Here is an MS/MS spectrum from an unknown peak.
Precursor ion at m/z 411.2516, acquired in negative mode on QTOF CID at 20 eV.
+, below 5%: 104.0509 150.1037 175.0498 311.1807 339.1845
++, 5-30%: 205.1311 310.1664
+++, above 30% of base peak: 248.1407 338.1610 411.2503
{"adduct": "[M-H]-", "formula": "C22H32N6O2", "smiles": "CCN(CC)C(=O)C(NC(=O)NCCc1nnc2n1CCCCC2)c1ccccc1", "name": "N,N-diethyl-2-phenyl-2-{[(2-{5H,6H,7H,8H,9H-[1,2,4]triazolo[4,3-a]azepin-3-yl}ethyl)carbamoyl]amino}acetamide"}
